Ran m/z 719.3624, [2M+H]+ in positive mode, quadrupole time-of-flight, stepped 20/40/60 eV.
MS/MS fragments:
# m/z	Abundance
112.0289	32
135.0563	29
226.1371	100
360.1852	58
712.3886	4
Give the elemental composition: C18H25N5OS
Tentative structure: Cc1ccc(NC(=O)N2CCC(CN(C)Cc3scnc3C)C2)cn1
